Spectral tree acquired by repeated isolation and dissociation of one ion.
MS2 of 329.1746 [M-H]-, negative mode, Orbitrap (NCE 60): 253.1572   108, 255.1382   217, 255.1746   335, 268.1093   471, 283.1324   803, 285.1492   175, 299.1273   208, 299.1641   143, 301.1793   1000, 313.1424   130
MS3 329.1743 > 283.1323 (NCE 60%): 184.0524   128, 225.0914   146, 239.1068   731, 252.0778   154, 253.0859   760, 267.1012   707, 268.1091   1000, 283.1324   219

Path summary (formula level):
C20H25O4- -(C2H6O)-> C18H19O3-
1. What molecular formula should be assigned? C20H26O4
2. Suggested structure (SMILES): CC1CCC23COC(=O)C2=CC(O)CC3C1(C)CCc1ccoc1
